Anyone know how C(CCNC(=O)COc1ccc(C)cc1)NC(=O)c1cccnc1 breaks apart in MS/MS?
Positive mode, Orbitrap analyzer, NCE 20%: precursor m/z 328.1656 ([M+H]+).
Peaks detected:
106.0288  3, 163.0866  31, 192.1133  3, 205.1337  32, 206.1177  30, 310.1550  3, 328.1657  100
